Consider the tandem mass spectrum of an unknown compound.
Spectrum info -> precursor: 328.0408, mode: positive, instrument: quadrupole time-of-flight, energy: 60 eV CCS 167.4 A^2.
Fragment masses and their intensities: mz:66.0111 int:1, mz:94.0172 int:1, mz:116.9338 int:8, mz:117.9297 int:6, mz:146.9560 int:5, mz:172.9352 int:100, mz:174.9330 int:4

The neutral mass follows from [M+H]+ as 328.0408 - 1.0073 = 327.0335 Da.
Elemental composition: C11H14BrN5O2, +1.3 ppm, RDBE 7.
MS2 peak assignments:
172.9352 C4H2BrN2O+, loss of C7H13N3O
146.9560 C3H4BrN2+, loss of C8H11N3O2
The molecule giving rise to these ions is CCn1ncc(Br)c1C(=O)NC(C)c1noc(C)n1 (C11H14BrN5O2).
